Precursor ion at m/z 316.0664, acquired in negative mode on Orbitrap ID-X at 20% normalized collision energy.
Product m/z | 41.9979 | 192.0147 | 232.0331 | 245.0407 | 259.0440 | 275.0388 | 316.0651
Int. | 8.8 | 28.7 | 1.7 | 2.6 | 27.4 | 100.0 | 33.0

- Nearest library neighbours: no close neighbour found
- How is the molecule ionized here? [M-H]-
- Neutral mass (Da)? 317.0747
- MolecularFormula: C14H12FN5OS
- MS2 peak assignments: 192.0147 C9H5FN2S-
- Assigned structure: c1cc(F)ccc1-c1csc(NN=C(C)c2nonc2C)n1
